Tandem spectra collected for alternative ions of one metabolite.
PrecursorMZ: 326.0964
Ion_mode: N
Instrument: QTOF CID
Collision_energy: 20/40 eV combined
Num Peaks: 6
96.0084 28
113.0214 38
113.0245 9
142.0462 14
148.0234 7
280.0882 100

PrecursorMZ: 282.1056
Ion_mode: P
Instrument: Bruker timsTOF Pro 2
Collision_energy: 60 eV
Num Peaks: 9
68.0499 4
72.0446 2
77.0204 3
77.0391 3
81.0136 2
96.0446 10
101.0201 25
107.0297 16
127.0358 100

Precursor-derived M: 281.0982 from 326.0964 as [M+HCOO]-, 281.0983 from 282.1056 as [M+H]+.
Formula	C13H13F2N3O2
Fragments	from the [M+HCOO]- precursor, 280.0882 C13H12F2N3O2-, 142.0462 C7H6F2N-, 113.0214 C6H3F2-
Smiles	Cc1cc(CNC(=O)NCc2cc(F)ccc2F)on1
